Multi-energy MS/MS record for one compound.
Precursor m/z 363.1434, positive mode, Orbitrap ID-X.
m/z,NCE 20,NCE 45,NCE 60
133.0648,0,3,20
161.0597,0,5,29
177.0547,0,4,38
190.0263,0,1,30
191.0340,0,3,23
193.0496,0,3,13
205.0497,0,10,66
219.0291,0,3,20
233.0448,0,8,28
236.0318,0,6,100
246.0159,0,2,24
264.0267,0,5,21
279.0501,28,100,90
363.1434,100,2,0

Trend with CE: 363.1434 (C19H23O7+) dominant early, 236.0318 (C11H8O6+) dominant late.
{"adduct": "[M+H]+", "fragments": "279.0501 C13H11O7+; 264.0267 C12H8O7+; 246.0159 C12H6O6+; 236.0318 C11H8O6+; 233.0448 C12H9O5+; 219.0291 C11H7O5+; 205.0497 C11H9O4+; 193.0496 C10H9O4+", "formula": "C19H22O7", "smiles": "CCCCCCOC(=O)c1cc(=O)c(O)c2c(O)c(O)c(OC)cc2c1", "name": "CU-CPT22"}
